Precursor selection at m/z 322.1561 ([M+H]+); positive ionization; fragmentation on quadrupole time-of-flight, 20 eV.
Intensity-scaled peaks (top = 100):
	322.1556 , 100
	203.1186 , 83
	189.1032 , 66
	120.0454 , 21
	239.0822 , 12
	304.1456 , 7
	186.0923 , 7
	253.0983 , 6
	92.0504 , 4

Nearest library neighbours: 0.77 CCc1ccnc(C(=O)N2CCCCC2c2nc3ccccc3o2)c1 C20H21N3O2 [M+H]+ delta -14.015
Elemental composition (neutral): C19H19N3O2
What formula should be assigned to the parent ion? C19H20N3O2+
Determine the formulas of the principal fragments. 304.1456 C19H18N3O+, 203.1186 C12H15N2O+, 189.1032 C11H13N2O+, 186.0923 C12H12NO+, 120.0454 C7H6NO+, 92.0504 C6H6N+
Which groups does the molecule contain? amide; benzene ring; pyridine; piperidine
Deduced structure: C1CCCC(c2nc3ccccc3o2)N1C(=O)c1ccc(C)cn1
